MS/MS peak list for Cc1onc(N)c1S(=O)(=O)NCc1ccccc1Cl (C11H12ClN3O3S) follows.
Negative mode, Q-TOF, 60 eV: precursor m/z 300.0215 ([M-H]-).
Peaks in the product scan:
111.019 215
110.999 31 C6H4Cl-
97.041 999 C4H5N2O-
96.033 127
91.980 22 CH2NO2S-
70.030 42
65.999 63 C3NO-
64.970 278 HO2S-
63.964 315 O2S-
CCS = 163.1
